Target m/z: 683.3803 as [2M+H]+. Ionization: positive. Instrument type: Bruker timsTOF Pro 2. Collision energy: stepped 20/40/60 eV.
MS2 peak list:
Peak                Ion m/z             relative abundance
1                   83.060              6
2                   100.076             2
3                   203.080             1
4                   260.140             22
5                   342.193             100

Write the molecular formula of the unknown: C18H23N5O2. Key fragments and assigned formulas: 342.193 C18H24N5O2+; 260.140 C14H18N3O2+; 83.060 C4H7N2+. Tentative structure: Cc1[nH]c(=O)c(C#N)c(C)c1CCC(=O)NCCCn1ccnc1C.
